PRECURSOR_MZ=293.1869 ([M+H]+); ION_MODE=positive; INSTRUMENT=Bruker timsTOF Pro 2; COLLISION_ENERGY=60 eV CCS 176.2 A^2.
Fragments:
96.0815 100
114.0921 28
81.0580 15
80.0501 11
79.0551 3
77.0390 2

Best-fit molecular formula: C16H24N2O3. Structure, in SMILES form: CCOc1cccc(CNC(=O)C2(C)CC(O)CN2C)c1.
